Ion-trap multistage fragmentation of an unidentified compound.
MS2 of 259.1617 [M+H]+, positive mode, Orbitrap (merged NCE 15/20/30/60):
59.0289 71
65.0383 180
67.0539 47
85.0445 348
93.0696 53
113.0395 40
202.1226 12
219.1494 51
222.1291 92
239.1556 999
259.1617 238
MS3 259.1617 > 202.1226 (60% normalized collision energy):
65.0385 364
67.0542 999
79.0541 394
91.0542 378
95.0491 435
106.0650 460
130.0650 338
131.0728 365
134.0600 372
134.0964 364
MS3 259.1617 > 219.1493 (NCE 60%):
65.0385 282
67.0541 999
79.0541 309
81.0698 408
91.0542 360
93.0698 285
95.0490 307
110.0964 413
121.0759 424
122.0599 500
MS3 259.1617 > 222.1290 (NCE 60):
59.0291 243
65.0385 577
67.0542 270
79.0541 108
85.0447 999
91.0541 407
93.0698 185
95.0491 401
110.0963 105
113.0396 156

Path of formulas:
C13H21F2N2O+ -(F2H5N)-> C13H16NO+
C13H21F2N2O+ -(F2H2)-> C13H19N2O+
C13H21F2N2O+ -(FH4N)-> C13H17FNO+
Formula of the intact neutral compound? C13H20F2N2O. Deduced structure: CC(F)(F)C1(C(=O)N2CC3CCCC3(N)C2)CC1.
